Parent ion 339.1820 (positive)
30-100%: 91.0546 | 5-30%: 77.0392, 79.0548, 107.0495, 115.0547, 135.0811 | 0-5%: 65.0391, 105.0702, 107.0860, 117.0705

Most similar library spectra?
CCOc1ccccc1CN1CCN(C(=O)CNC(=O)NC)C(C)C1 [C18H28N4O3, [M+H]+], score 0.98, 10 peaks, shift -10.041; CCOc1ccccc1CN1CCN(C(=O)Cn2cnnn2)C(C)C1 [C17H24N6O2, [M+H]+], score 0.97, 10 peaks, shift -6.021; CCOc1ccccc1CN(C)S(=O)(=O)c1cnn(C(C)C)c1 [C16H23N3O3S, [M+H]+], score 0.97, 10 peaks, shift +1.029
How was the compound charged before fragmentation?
[M+NH4]+
From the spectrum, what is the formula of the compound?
C18H24ClNO2
Assign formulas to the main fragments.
107.0860 C8H11+, 105.0702 C8H9+, 91.0546 C7H7+, 79.0548 C6H7+, 77.0392 C6H5+, 65.0391 C5H5+
Do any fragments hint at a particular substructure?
91.0546 = benzyl/tropylium, 77.0392 = phenyl
Output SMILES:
c1ccc(CN(CCCC(=O)O)CC2CC3CC3C2)cc1Cl
Which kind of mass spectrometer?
Bruker timsTOF Pro 2
CE:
60 eV
Collision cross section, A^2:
181.7
